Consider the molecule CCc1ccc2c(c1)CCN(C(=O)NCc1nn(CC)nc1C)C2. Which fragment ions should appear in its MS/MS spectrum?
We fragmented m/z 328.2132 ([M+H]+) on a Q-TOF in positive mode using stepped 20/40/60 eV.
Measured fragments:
328.2138: I = 120
311.1875: I = 37
285.2082: I = 193
203.1185: I = 60
188.1077: I = 606
170.0972: I = 124
162.1284: I = 576
160.1127: I = 61
160.0762: I = 223
159.0684: I = 84
145.1014: I = 242
142.0657: I = 331
133.0976: I = 140
130.0740: I = 118
124.0875: I = 1000
117.0697: I = 171
115.0547: I = 123
105.0704: I = 124
96.0561: I = 203
91.0548: I = 43
CCS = 187.9
